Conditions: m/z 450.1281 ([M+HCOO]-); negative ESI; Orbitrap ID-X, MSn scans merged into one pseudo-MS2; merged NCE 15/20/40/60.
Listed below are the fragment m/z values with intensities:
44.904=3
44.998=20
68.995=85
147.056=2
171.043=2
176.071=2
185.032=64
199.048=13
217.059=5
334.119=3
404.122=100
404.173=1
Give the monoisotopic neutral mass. 405.1300. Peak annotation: 404.122 C20H17F3N3O3-, 199.048 C9H6F3N2-, 185.032 C8H4F3N2-, 68.995 CF3-. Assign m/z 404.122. C20H17F3N3O3-. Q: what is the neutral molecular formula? C20H18F3N3O3. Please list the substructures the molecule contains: amide, benzene ring, imidazole, trifluoromethyl. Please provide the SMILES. C(C(=O)NCc1ccc2c(c1)OCCCO2)n1c(C(F)(F)F)nc2ccccc21. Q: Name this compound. N-[(3,4-DIHYDRO-2H-1,5-BENZODIOXEPIN-7-YL)METHYL]-2-[2-(TRIFLUOROMETHYL)-1H-1,3-BENZODIAZOL-1-YL]ACETAMIDE.
